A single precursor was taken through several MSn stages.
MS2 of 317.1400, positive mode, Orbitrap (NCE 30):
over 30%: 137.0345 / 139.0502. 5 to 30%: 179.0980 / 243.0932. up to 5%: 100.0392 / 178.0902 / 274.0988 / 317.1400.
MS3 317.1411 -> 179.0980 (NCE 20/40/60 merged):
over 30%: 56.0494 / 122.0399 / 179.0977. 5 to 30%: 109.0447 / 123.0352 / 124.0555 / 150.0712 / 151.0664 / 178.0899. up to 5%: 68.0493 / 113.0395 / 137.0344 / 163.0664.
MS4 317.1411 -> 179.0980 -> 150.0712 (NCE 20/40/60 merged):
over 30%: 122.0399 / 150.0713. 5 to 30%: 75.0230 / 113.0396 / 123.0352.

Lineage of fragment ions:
C16H18FN4O2+ -(C6H6N2O2)-> C10H12FN2+ -(CH3N)-> C9H9FN+
Adduct	[M+H]+
Formula	C16H17FN4O2
Smiles	COc1ncc(C(=O)N2CCN(c3ccccc3F)CC2)cn1
Name	5-[4-(2-FLUOROPHENYL)PIPERAZINE-1-CARBONYL]-2-METHOXYPYRIMIDINE
